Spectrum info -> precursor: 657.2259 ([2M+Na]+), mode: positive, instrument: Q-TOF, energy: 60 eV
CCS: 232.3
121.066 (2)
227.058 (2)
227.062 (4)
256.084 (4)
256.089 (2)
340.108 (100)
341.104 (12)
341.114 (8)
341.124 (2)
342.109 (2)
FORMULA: C16H16FN3O3
GROUPS: amide; alcohol; benzene ring; aryl fluoride
SMILES: C=CC(O)C(=O)N1CC(C)(c2nnc(-c3ccccc3F)o2)C1
